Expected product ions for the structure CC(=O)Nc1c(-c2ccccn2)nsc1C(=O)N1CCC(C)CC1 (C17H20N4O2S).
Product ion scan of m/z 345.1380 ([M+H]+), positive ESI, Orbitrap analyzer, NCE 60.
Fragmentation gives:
mid-size peaks (5-30%): [98.0058 / 100.1120 [C6H14N+] / 161.0166 [C8H5N2S+] / 162.0245 [C8H6N2S+] / 176.0276 [C8H6N3S+]]
big peaks (30-100%): [202.0432 [C10H8N3S+] / 204.0225 [C9H6N3OS+] / 246.0331 [C11H8N3O2S+]]
